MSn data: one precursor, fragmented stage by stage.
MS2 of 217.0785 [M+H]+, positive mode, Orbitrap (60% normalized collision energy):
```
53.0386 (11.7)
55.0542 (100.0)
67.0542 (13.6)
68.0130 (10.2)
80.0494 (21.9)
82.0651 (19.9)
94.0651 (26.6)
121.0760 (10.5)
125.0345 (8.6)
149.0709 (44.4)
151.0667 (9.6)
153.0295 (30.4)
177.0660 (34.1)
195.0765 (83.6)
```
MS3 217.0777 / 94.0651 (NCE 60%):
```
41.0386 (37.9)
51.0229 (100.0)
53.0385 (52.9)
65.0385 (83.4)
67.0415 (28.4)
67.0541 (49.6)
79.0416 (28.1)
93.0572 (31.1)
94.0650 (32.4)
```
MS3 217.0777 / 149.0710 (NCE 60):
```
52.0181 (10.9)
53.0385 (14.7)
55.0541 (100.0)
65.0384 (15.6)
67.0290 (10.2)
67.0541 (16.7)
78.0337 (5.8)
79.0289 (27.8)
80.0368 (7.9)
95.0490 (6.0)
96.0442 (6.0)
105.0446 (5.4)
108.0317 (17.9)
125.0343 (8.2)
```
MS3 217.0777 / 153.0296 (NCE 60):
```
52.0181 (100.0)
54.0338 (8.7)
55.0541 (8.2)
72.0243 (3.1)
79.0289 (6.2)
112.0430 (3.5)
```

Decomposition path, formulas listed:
C9H11F2N2O2+, minus CH2F2O gives C8H9N2O+
Which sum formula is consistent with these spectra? C9H10F2N2O2
Q: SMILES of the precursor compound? O=C(O)c1c(C(F)F)nc2n1CCCC2
